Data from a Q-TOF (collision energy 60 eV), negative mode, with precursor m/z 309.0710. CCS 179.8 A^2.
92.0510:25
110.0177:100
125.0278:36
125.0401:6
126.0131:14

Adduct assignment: [M-H]-
Possible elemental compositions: C14H15FN2O3S (-1.5 ppm), C19H12F2O2 (-7.3 ppm), C8H13F2N6O3P (+9.0 ppm); 66 CHNOPSFCl formulas within 10 ppm
Provide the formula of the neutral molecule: C14H15FN2O3S
Precursor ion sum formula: C14H14FN2O3S-
Top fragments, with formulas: 110.0177 C6H3FO-; 92.0510 C6H6N-
Structure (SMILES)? COc1ccc(S(=O)(=O)NCCc2cccnc2)cc1F
